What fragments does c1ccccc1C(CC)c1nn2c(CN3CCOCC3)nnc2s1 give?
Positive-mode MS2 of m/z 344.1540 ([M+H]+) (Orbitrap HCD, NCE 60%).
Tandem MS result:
high (30-100%)	100.076 [C5H10NO+]
mid (5-30%)	56.050 [C3H6N+] 70.065 [C4H8N+] 106.065 134.060
low (0-5%)	72.081 [C4H10N+] 83.990 146.097
